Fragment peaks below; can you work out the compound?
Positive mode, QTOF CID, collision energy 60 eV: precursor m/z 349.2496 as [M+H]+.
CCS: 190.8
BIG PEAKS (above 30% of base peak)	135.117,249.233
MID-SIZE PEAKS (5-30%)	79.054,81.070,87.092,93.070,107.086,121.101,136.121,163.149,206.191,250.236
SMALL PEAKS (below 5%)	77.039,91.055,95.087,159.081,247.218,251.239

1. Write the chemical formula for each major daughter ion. 249.233 C16H29N2+, 206.191 C14H24N+, 163.149 C12H19+, 135.117 C10H15+, 107.086 C8H11+, 93.070 C7H9+, 87.092 C4H11N2+, 79.054 C6H7+
2. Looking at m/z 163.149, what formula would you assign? C12H19+
3. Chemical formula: C20H32N2O3
4. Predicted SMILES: CC(C(=O)O)C(=O)N1CCN(CCC23CC4CC(CC(C4)C2)C3)CC1
